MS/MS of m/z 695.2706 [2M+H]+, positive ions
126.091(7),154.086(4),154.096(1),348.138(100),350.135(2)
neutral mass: 347.1304
formula: C17H21N3O3S
fragments: 348.138 C17H22N3O3S+, 154.086 C8H12NO2+, 126.091 C7H12NO+
rdbe: 9
smiles: COc1cc2nc(C)sc2cc1NC(=O)CN1CCCCCC1=O
instrument: Bruker timsTOF Pro 2
collision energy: 40 eV
ccs: 249.5
